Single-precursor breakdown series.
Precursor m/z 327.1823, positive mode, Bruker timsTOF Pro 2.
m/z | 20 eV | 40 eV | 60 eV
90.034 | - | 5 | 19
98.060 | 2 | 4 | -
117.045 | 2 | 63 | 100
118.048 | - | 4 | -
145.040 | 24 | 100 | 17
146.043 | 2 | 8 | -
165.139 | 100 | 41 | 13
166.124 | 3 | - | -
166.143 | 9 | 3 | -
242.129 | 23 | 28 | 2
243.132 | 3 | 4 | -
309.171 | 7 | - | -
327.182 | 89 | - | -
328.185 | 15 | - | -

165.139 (C10H17N2+) dominates at low energy and 117.045 (C7H5N2+) at high energy.
ADDUCT	[M+H]+
FORMULA	C18H22N4O2
SMILES	C1CCC(CN2CCCC2=O)N(C(=O)c2cc3cccn3cn2)C1
NAME	1-[(1-{pyrrolo[1,2-c]pyrimidine-3-carbonyl}piperidin-2-yl)methyl]pyrrolidin-2-one
